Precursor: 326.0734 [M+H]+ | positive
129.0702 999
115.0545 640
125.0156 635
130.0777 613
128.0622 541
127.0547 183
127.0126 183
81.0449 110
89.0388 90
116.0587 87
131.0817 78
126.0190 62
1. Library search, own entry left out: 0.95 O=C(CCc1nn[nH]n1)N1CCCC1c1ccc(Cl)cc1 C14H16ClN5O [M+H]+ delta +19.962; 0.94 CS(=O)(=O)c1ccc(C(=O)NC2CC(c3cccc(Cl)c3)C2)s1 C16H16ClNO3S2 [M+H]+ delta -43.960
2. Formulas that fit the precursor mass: C11H17ClFN3O3S (-0.6 ppm), C9H19ClF2NO5P (+1.2 ppm), C10H14F6NO2P (-1.6 ppm), C14H16ClN3O2S (+2.9 ppm), C23H7N3 (+6.5 ppm); 82 CHNOPSFCl formulas within 10 ppm
3. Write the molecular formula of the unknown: C14H16ClN3O2S
4. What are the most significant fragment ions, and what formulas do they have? 130.0777 C10H10+, 129.0702 C10H9+, 128.0622 C10H8+, 127.0547 C10H7+, 125.0156 C7H6Cl+, 115.0545 C9H7+, 89.0388 C7H5+, 81.0449 C4H5N2+
5. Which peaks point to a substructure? 125.0156 = chlorobenzyl
6. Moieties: sulfonamide; benzene ring; pyrrolidine; imidazole; aryl chloride
7. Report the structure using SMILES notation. Cn1cnc(S(=O)(=O)N2CCCC2c2ccc(Cl)cc2)c1
8. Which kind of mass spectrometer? Bruker timsTOF Pro 2
9. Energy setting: 60 eV
10. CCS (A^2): 166.5
